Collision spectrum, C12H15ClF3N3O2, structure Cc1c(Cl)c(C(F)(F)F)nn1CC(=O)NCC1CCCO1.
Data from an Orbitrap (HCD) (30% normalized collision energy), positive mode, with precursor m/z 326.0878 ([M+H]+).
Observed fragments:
55.054:15[C4H7+] 57.070:21[C4H9+] 67.054:64[C5H7+] 84.080:15[C5H10N+] 85.064:100[C5H9O+] 197.008:17[C6H5ClF3N2+] 242.030:42[C7H8ClF3N3O+]
